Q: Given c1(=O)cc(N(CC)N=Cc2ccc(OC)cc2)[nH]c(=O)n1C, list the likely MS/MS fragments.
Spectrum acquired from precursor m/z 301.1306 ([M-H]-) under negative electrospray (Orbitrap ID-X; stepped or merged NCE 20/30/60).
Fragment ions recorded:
strong (>30%): 168.0775 [C7H10N3O2-]
medium (5-30%): 41.9982 [CNO-] 140.0466 [C5H6N3O2-] 301.1286
weak (<5%): 54.0346 [C3H4N-] 68.0503 111.0564 125.0721
